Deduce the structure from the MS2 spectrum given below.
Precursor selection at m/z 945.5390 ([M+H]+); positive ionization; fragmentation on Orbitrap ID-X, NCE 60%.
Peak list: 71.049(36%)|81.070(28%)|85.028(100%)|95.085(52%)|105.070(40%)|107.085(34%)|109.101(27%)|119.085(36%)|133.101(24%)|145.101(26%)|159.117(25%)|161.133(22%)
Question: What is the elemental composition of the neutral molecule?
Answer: C48H80O18
Question: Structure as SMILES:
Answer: CC1OC(OC2C(COC3OC(CO)C(O)C(O)C3O)OC(OC3CCC4(C)C(CCC5(C)C4CC=C4C6CC(C)(C)CCC6(CO)C(O)CC45C)C3(C)CO)C(O)C2O)C(O)C(O)C1O
Question: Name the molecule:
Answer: Nepasaikosaponin k
